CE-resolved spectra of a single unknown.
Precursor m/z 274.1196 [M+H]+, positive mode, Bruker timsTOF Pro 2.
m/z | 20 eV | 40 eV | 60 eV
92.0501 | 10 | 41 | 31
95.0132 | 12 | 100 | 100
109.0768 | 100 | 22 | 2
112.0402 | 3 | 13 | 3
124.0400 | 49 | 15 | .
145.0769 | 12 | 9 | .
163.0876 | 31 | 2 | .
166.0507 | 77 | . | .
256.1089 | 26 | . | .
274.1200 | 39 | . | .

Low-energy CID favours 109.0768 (C6H9N2+), whereas high-energy CID favours 95.0132 (C5H3O2+).
Label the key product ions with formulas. 256.1089 C14H14N3O2+, 166.0507 C8H8NO3+, 163.0876 C9H11N2O+, 145.0769 C9H9N2+, 124.0400 C6H6NO2+, 112.0402 C5H6NO2+, 109.0768 C6H9N2+, 95.0132 C5H3O2+. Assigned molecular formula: C14H15N3O3. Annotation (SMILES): O=C(CCNC(=O)c1ccco1)NCc1ccccn1.
